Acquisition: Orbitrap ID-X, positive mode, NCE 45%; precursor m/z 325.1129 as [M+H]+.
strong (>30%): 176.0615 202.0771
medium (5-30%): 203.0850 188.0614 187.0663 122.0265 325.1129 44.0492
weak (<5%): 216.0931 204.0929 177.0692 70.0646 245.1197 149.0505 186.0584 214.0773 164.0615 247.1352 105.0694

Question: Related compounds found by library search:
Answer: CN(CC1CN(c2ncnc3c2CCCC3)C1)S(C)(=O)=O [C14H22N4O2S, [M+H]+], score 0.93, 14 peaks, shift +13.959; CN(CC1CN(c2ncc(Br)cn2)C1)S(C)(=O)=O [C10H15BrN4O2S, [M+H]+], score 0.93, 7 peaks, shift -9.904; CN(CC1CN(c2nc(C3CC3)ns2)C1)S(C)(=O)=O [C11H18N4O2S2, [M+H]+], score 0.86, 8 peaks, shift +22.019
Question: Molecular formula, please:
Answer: C14H17FN4O2S
Question: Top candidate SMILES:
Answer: CN(CC1CN(c2ncnc3cc(F)ccc23)C1)S(C)(=O)=O
Question: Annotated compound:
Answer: N-{[1-(7-fluoroquinazolin-4-yl)azetidin-3-yl]methyl}-N-methylmethanesulfonamide
